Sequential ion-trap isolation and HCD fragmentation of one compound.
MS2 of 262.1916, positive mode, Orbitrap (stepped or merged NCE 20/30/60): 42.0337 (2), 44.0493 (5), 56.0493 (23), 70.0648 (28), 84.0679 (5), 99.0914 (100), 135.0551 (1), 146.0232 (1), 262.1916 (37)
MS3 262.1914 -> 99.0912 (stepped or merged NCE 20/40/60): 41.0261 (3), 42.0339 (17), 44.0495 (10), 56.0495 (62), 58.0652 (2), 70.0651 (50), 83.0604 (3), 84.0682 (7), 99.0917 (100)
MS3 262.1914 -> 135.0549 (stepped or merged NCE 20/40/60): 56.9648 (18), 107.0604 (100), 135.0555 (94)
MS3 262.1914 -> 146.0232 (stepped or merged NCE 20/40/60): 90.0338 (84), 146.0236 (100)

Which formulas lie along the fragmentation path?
C15H24N3O+ -(C10H13NO)-> C5H11N2+
- In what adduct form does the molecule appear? [M+H]+
- So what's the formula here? C15H23N3O
- Can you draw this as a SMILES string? Cc1cc(C)c(NC(=O)CN2CCNCC2)c(C)c1
